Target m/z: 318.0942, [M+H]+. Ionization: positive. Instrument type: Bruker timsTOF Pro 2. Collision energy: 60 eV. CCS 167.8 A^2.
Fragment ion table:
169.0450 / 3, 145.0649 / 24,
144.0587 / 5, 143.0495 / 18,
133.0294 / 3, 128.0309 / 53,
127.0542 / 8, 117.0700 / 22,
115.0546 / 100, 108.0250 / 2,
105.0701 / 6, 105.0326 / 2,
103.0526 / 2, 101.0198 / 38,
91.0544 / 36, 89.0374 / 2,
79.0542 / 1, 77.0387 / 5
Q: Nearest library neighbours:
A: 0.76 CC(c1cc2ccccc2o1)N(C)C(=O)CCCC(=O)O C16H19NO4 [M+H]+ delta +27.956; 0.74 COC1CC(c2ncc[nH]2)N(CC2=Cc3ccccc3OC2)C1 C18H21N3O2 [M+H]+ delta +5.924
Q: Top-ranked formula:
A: C17H13F2NO3
Q: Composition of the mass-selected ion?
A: C17H14F2NO3+
Q: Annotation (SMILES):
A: CC1(C(=O)Nc2ccc(F)cc2F)Cc2ccccc2C(=O)O1
